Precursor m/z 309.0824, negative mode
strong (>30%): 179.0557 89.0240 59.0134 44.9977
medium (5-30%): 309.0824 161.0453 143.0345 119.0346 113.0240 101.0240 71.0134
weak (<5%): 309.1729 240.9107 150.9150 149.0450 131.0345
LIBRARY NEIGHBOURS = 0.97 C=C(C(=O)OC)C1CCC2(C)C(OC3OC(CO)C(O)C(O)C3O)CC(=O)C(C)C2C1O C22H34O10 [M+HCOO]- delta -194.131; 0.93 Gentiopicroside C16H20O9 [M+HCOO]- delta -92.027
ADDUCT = [M+HCOO]-
FORMULA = C10H16O8
PRECURSOR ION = C11H17O10-
FRAGMENTS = 179.0557 C6H11O6-; 161.0453 C6H9O5-; 119.0346 C4H7O4-; 101.0240 C4H5O3-; 89.0240 C3H5O3-; 71.0134 C3H3O2-; 59.0134 C2H3O2-; 44.9977 CHO2-
DIAGNOSTIC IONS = 113.0240 = hexuronic-acid or hexose ring fragment, 59.0134 = acetate or sugar cross-ring ion
RDBE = 3
NAME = Kinsenoside
SMILES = O=C1CC(OC2OC(CO)C(O)C(O)C2O)CO1
MAIN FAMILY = Orchidaceae
INSTRUMENT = Orbitrap ID-X
COLLISION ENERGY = merged NCE 15/20/60
